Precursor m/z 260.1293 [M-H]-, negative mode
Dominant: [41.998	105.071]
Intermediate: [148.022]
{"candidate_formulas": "C15H19NO3 (+0.3 ppm), C13H21F2NS (+1.1 ppm), C8H19N7OS (-2.3 ppm), C10H20ClN5O (+3.6 ppm), C12H20FNO4 (-4.1 ppm); 6 CHNOPSFCl formulas within 5 ppm", "formula": "C15H19NO3", "smiles": "Cc1cccc(C)c1C(=O)N1CCCC(C(=O)O)C1", "instrument": "Orbitrap ID-X", "collision_energy": "NCE 60%"}
